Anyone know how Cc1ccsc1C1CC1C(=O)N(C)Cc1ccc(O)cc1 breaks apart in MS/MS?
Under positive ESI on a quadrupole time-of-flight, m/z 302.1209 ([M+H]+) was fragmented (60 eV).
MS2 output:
strong (>30%): 77.0390 [C6H5+] 107.0494 [C7H7O+]
medium (5-30%): 79.0547 [C6H7+] 97.0112 [C5H5S+] 103.0546 [C8H7+] 122.0191 [C7H6S+] 137.0425 [C8H9S+] 150.0137 [C8H6OS+]
weak (<5%): 91.0549 [C7H7+] 98.0605 [C5H8NO+] 104.0624 [C8H8+] 111.0261 [C6H7S+] 131.0500 [C9H7O+] 135.0277 [C8H7S+] 147.0271 [C9H7S+]
